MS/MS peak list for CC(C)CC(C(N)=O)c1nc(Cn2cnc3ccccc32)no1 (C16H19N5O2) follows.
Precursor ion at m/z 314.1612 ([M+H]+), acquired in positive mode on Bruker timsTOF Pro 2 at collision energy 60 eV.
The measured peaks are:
104.050:248 118.053:512 119.061:359 131.061:999 146.072:125 158.072:238 174.067:243 227.094:318
